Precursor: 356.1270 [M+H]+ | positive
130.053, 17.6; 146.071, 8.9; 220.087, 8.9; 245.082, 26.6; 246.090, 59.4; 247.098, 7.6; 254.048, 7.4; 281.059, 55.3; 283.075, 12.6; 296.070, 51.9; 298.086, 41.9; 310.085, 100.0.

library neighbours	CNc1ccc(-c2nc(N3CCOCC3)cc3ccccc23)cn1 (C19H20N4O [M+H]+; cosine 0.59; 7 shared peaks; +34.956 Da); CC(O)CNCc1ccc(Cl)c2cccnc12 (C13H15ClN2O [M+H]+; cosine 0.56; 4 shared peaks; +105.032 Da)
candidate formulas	C13H23FNO7P (+0.3 ppm), C18H18ClN5O (-0.7 ppm), C12H19F2N3O7 (+1.7 ppm), C16H22FN3OS2 (+2.5 ppm); 39 CHNOPSFCl formulas within 5 ppm
formula	C18H18ClN5O
class	Aniline and substituted anilines
smiles	OCCCNc1cc(-c2ccnc(Nc3cccc(Cl)c3)n2)ccn1
instrument	Orbitrap ID-X
collision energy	60% (normalized)
